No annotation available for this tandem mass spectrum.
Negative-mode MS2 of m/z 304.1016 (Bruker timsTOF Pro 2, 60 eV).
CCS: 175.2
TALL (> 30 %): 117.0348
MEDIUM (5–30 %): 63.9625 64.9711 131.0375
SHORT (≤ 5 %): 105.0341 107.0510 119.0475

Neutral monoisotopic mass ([M-H]-): 304.1016 + 1.0073 = 305.1089 Da
Candidate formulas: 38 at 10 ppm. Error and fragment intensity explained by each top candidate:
C16H19NO3S +1.0 ppm, 99%
C10H20N5O2PS +4.4 ppm, 100%
C9H16FN7O2S +6.1 ppm, 100%
Equal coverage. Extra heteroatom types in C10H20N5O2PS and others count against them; C16H19NO3S stands (+1.0 ppm, RDBE 8).
Sub-formulas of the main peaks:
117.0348 C8H5O-, loss of C8H13NO2S
64.9711 HO2S-, loss of C16H17NO
63.9625 O2S-, loss of C16H18NO
This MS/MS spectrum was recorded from O=S(=O)(NCC1CC1C1CCC1)c1cc2ccccc2o1, which has the formula C16H19NO3S.
